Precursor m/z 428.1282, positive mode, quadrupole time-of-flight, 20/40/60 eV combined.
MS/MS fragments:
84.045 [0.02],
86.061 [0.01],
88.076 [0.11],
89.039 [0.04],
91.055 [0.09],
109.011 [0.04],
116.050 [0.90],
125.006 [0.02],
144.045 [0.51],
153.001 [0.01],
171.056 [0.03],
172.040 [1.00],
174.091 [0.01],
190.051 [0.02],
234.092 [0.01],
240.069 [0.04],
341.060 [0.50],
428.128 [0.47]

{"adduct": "[M+H]+", "formula": "C21H21N3O5S", "smiles": "O=C(NCc1ccccc1S(=O)(=O)N1CCOCC1)c1cc(O)nc2ccccc12"}
